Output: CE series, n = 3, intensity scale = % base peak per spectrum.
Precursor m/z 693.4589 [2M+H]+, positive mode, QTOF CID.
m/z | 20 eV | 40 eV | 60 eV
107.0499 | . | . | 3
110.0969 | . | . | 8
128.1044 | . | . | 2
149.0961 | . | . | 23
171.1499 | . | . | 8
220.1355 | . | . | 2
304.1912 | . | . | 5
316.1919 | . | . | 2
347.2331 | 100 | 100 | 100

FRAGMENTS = 347.2331 C20H31N2O3+, 149.0961 C10H13O+
FORMULA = C20H30N2O3
SMILES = CN1CCC2(CC1)CN(C(=O)C(C)(C)Cc1ccc(O)cc1)CCO2
